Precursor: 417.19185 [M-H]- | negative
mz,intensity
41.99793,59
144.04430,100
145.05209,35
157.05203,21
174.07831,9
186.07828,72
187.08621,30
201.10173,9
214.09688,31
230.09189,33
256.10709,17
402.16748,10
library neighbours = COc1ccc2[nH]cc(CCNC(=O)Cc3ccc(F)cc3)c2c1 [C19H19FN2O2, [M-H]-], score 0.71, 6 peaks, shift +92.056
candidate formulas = C22H28F2N4S (-2.7 ppm), C15H33F2N4O3PS (+2.9 ppm), C24H26N4O3 (-3.3 ppm), C17H31F4N2O3P (-4.1 ppm); 61 CHNOPSFCl formulas within 5 ppm
formula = C24H26N4O3
fragments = 230.09189 C12H12N3O2-, 214.09688 C12H12N3O-, 187.08621 C11H11N2O-, 186.07828 C11H10N2O-, 41.99793 CNO-
diagnostic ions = 41.99793 = cyanate
smiles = COc1ccc(-c2n[nH]c(C)c2CC(=O)NCCc2c[nH]c3ccc(OC)cc23)cc1
instrument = Orbitrap ID-X
collision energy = NCE 45
